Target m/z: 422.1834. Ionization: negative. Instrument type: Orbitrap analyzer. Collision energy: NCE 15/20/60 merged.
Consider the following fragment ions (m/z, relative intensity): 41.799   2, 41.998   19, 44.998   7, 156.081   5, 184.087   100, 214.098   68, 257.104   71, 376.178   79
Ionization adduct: [M+HCOO]-
Possible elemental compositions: C21H23N5O2 (+0.1 ppm), C16H26F3N5S (-2.4 ppm), C10H26ClF2N9O2 (-3.7 ppm); 30 CHNOPSFCl formulas within 5 ppm
What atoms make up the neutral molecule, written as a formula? C21H23N5O2
Losses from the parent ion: CH2O2 (formic acid from the adduct) to 376.178
Telltale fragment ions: 41.998 = cyanate
What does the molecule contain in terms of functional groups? urea; benzene ring; pyridine; pyrazole
What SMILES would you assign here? c1(NC(=O)NCCc2ccncc2C)cccc(-c2n[nH]c3c2COCC3)c1
